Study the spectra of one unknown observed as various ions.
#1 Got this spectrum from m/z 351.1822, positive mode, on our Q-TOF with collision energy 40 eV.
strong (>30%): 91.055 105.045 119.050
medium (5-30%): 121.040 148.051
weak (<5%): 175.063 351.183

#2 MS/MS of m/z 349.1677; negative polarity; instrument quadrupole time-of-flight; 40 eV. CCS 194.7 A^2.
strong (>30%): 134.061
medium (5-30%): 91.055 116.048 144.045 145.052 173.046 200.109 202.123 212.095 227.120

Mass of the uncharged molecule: 350.1749 from 351.1822 as [M+H]+; 350.1750 from 349.1677 as [M-H]-.
1. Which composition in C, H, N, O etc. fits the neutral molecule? C20H22N4O2
2. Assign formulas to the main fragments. from the [M+H]+ precursor, 148.051 C7H6N3O+; 119.050 C8H7O+; 91.055 C7H7+
3. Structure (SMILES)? Cc1ccccc1C(=O)NC(CC(C)C)c1nc(-c2ccncc2)no1
